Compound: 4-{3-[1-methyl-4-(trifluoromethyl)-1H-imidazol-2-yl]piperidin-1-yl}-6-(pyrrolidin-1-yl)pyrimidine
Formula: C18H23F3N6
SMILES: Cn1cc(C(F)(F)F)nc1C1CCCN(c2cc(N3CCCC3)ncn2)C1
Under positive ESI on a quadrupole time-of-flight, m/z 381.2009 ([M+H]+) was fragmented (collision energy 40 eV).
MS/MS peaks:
s (above 30% of base peak): m/z 217.0957, 321.1831, 381.2013
m (5-30%): m/z 231.1613, 341.1889, 361.1961
w (below 5%): m/z 165.1141, 294.1715, 379.1856
